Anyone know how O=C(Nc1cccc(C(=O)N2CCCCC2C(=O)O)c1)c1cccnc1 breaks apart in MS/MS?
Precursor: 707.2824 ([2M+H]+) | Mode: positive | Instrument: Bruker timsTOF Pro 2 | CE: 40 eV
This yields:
strong (>30%): 225.066 [C13H9N2O2+] 308.139 [C18H18N3O2+] 354.145 [C19H20N3O4+]
medium (5-30%): 84.080 [C5H10N+]
Collision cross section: 257.0
